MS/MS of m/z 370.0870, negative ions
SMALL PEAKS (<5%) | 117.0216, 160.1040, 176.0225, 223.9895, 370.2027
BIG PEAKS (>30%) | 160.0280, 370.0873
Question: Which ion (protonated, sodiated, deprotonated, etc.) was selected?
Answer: [M-H]-
Question: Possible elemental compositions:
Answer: C18H17N3O4S (+0.8 ppm), C20H15F2NO4 (-7.1 ppm), C15H18ClF4NO3 (+8.5 ppm), C14H27ClNO2PS2 (+9.0 ppm); 122 CHNOPSFCl formulas within 10 ppm
Question: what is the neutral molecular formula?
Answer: C18H17N3O4S
Question: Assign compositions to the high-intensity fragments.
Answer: 160.0280 C8H4N2O2-
Question: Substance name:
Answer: N-(2,3-dihydro-1H-inden-2-yl)-N-methyl-2,4-dioxo-1,2,3,4-tetrahydroquinazoline-6-sulfonamide
Question: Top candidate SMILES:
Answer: CN(C1Cc2ccccc2C1)S(=O)(=O)c1ccc2[nH]c(=O)[nH]c(=O)c2c1
Question: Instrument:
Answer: Bruker timsTOF Pro 2
Question: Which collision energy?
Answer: 20/40/60 eV combined
Question: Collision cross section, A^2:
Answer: 186.8
